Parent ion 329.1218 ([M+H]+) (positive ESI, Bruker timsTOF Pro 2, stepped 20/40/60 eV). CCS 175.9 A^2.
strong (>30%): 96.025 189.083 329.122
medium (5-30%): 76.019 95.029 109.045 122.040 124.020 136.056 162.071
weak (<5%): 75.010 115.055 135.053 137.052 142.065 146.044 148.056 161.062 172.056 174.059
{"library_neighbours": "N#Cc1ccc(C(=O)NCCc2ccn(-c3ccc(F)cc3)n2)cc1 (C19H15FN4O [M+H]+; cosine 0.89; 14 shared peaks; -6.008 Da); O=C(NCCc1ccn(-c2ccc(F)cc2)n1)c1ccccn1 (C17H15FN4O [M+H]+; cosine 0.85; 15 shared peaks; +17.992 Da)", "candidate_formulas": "C17H14F2N4O (+2.9 ppm), C19H20O3S (+3.7 ppm), C12H14F6N4 (+6.9 ppm), C12H21FO9 (-7.4 ppm); 58 CHNOPSFCl formulas within 10 ppm", "formula": "C17H14F2N4O", "diagnostic_ions": "109.045 = fluorobenzyl", "smiles": "O=C(NCCc1ccn(-c2ccc(F)cc2)n1)c1cncc(F)c1"}
